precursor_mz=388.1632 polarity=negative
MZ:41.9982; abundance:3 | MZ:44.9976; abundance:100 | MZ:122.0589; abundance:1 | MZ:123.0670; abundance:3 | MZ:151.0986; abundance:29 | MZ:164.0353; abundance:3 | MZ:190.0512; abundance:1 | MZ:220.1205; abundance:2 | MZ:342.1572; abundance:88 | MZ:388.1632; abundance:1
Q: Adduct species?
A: [M+HCOO]-
Q: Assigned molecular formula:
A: C17H21N5O3
Q: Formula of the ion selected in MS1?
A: C18H22N5O5-
Q: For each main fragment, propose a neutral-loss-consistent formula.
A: 342.1572 C17H20N5O3-; 151.0986 C7H11N4-; 44.9976 CHO2-
Q: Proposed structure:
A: c12cc(C(=O)NCCNc3cc(NCC)nc(C)n3)ccc1OCO2
Q: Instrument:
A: Orbitrap ID-X, MSn scans merged into one pseudo-MS2
Q: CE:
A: merged NCE 15/20/40/60
